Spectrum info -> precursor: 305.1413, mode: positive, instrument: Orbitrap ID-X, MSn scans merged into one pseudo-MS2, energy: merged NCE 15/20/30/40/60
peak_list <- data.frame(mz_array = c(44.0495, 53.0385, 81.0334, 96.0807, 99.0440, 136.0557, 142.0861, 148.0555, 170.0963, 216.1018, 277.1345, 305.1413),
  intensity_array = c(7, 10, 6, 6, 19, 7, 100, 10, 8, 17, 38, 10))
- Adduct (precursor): [M+H]+
- Exact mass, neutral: 304.1336
- Composition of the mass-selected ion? C15H18FN4O2+
- Annotate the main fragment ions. 142.0861 C7H12NO2+; 99.0440 C5H7O2+; 53.0385 C4H5+
- The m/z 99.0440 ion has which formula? C5H7O2+
- Neutral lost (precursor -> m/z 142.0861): C8H6FN3
- Molecular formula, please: C15H17FN4O2
- Rings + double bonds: 9
- Structure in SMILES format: O=C(O)C1CCN(Cc2cnnn2-c2ccccc2F)CC1
